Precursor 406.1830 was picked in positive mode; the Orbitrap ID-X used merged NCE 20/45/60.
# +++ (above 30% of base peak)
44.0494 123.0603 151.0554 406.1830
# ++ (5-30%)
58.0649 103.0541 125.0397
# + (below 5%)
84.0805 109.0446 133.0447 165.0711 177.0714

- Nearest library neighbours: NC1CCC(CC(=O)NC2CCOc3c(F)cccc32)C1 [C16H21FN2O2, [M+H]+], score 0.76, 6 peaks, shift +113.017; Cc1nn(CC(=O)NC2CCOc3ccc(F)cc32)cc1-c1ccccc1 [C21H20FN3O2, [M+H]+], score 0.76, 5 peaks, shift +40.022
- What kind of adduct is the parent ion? [M+H]+
- State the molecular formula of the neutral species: C22H25F2NO4
- Assign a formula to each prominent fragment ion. 151.0554 C9H8FO+, 123.0603 C8H8F+, 103.0541 C8H7+, 58.0649 C3H8N+, 44.0494 C2H6N+
- Which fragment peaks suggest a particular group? 109.0446 = fluorobenzyl
- Superclass/class: Organoheterocyclic compounds > Benzopyrans > 1-benzopyrans
- Propose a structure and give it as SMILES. OC(CNCC(O)C1CCc2cc(F)ccc2O1)C1CCc2cc(F)ccc2O1
- Name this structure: Levonebivolol
